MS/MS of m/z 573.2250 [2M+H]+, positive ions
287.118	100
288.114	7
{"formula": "C11H18N4O3S", "instrument": "Bruker timsTOF Pro 2", "collision_energy": "20 eV", "ccs": "216.4"}
